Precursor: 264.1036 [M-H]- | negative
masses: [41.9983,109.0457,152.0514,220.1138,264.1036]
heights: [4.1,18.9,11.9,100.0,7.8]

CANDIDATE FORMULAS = C14H16FNO3 (-2.1 ppm), C17H15NO2 (+2.3 ppm), C9H16F5NO2 (+2.9 ppm), C7H16FN7OS (-4.6 ppm); 11 CHNOPSFCl formulas within 5 ppm
FORMULA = C14H16FNO3
DIAGNOSTIC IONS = 41.9983 = cyanate
GROUPS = carboxylic acid; amide; benzene ring; piperidine; aryl fluoride
SMILES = C(=O)(O)C1CCCN(C(=O)c2ccc(F)c(C)c2)C1
INSTRUMENT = Orbitrap ID-X
COLLISION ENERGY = 30% (normalized)
